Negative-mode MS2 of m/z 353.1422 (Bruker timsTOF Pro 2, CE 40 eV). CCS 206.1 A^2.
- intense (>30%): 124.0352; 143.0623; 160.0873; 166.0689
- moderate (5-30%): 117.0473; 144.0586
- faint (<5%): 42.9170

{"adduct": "[M-H]-", "formula": "C19H19FN4O2", "smiles": "CC(NC(=O)N1CCOc2cccc(F)c2C1)c1nc2ccccc2[nH]1"}
